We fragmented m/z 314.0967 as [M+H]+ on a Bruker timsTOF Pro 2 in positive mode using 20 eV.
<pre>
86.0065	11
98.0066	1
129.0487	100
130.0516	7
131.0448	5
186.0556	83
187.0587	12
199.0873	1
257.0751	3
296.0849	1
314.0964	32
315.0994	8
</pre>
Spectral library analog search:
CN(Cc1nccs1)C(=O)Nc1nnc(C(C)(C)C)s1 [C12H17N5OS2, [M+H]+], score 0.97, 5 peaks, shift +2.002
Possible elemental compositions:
C14H20NO3PS (-2.3 ppm), C16H15N3O2S (+3.0 ppm), C12H21ClFNO3S (-6.5 ppm), C9H18ClFN5O2P (+7.5 ppm), C10H20ClN3O4S (+10.0 ppm); 52 CHNOPSFCl formulas within 10 ppm
Give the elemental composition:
C16H15N3O2S
Does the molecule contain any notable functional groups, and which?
amide, benzene ring, pyridine, thiazole
Any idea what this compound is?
4-hydroxy-N,8-dimethyl-N-[(1,3-thiazol-2-yl)methyl]quinoline-3-carboxamide
Deduced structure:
Cc1cccc2c(O)c(C(=O)N(C)Cc3nccs3)cnc12
